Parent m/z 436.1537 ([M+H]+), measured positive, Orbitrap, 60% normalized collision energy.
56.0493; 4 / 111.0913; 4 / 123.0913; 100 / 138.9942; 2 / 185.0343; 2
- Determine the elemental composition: C23H22ClN5O2
- Can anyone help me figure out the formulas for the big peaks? 123.0913 C7H11N2+, 111.0913 C6H11N2+
- Connectivity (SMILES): c1(NC(=O)c2ccc(Cl)cc2)c(C(=O)NCc2c(C)nn(C)c2C)[nH]c2ccccc12
